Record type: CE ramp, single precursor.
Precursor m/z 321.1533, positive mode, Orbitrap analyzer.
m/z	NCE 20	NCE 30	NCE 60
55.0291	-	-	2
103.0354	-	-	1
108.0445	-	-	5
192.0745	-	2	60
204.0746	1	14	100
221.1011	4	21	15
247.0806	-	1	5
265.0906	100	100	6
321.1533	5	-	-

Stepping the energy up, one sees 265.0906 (C9H12F3N4O2+) lose its lead to 204.0746 (C8H9F3N3+).
1. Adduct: [M+H]+
2. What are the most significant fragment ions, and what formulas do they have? 265.0906 C9H12F3N4O2+, 221.1011 C8H12F3N4+, 204.0746 C8H9F3N3+, 192.0745 C7H9F3N3+
3. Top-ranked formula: C13H19F3N4O2
4. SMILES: CC(C)(C)OC(=O)NCc1nnc2n1CC(C(F)(F)F)CC2
